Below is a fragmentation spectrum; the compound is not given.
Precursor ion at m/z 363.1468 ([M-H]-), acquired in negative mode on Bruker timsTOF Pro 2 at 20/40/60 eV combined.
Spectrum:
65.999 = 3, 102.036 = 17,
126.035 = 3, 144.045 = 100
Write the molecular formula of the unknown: C20H20N4O3
Structure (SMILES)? C(NC(=O)c1ccc(N2CCOCC2)nc1)c1cc(-c2ccccc2)on1
Name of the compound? 6-(morpholin-4-yl)-N-[(5-phenyl-1,2-oxazol-3-yl)methyl]pyridine-3-carboxamide
